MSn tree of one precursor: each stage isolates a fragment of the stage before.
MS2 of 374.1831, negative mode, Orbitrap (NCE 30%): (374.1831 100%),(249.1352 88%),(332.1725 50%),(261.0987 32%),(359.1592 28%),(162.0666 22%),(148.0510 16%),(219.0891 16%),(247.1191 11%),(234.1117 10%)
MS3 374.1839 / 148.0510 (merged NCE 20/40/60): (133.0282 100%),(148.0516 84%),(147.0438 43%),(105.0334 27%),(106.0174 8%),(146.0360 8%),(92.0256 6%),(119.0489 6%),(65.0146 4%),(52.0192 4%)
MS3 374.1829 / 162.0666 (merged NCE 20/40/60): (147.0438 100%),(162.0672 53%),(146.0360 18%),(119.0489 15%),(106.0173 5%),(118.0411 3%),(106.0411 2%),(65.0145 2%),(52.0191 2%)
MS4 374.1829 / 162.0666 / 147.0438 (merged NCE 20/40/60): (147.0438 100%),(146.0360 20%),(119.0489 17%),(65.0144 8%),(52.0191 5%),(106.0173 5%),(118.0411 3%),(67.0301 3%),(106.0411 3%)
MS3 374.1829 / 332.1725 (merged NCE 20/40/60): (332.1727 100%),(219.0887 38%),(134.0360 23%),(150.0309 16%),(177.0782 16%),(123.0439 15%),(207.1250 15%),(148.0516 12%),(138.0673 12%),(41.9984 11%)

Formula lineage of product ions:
C18H24N5O4-, minus C11H18N2O3 gives C7H6N3O-
C18H24N5O4-, minus C10H16N2O3 gives C8H8N3O-, minus CH3 gives C7H5N3O-
C18H24N5O4-, minus C2H2O gives C16H22N5O3-
So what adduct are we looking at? [M-H]-
Best-fit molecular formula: C18H25N5O4
Output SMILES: c1(OC)ccc(NC(=O)C2CCNC(=O)C2)c(N2CCN(C(C)=O)CC2)n1
